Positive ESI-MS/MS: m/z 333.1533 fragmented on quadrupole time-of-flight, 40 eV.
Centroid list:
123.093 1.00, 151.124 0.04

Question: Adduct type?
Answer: [M+H]+
Question: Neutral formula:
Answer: C17H18F2N4O
Question: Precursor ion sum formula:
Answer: C17H19F2N4O+
Question: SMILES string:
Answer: Cc1nn(C)c(C)c1CC(C)c1nc(-c2ccc(F)c(F)c2)no1
Question: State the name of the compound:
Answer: 3-(3,4-difluorophenyl)-5-[1-(1,3,5-trimethyl-1H-pyrazol-4-yl)propan-2-yl]-1,2,4-oxadiazole
